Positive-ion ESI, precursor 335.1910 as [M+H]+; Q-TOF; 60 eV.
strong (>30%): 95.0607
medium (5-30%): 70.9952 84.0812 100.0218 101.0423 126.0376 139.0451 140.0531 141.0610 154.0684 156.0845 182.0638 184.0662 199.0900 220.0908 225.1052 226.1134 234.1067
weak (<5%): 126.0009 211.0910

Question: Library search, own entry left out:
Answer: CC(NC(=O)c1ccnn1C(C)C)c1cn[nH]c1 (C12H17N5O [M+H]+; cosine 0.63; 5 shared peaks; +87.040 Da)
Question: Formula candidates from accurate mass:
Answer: C15H31N2O2PS (-2.0 ppm), C17H26N4OS (+3.0 ppm), C11H26ClF3N6 (-6.7 ppm), C19H27ClN2O (+7.6 ppm), C21H28ClF (-7.9 ppm); 29 CHNOPSFCl formulas within 10 ppm
Question: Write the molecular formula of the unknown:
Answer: C17H26N4OS
Question: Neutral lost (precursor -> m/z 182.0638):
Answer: C8H15N3
Question: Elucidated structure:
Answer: Cc1nc(C(C)(C)C)sc1C(=O)N(Cc1cnn(C)c1)C(C)C
